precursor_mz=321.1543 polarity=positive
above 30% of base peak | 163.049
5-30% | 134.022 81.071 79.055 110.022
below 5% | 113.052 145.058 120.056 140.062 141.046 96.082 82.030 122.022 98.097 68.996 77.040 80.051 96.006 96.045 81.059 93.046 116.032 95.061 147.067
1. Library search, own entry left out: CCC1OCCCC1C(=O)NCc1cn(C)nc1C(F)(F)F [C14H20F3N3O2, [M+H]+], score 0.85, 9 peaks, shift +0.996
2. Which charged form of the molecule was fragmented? [M+H]+
3. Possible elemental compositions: C15H23ClF2N2O (+1.0 ppm), C10H21ClN8O2 (-1.8 ppm), C13H19F3N4O2 (+3.2 ppm), C8H20ClF3N8 (+5.8 ppm), C10H20N6O6 (+8.1 ppm); 32 CHNOPSFCl formulas within 10 ppm
4. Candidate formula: C13H19F3N4O2
5. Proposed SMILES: n1(C)cc(CNC(=O)N2CC(C)C(CO)C2)c(C(F)(F)F)n1
6. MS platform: Bruker timsTOF Pro 2
7. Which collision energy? 60 eV
8. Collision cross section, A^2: 170.5
